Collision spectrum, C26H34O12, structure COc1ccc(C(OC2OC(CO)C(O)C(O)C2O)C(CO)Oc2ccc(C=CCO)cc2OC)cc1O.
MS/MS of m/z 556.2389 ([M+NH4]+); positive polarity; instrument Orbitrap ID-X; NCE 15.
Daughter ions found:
137.0598 96 C8H9O2+
161.0599 31 C10H9O2+
163.0756 46 C10H11O2+
175.0758 33 C11H11O2+
179.0708 68 C10H11O3+
193.0864 21 C11H13O3+
205.0863 27 C12H13O3+
235.0971 37 C13H15O4+
311.1289 40 C19H19O4+
329.1396 27 C19H21O5+
341.1387 100 C20H21O5+
359.1501 90 C20H23O6+
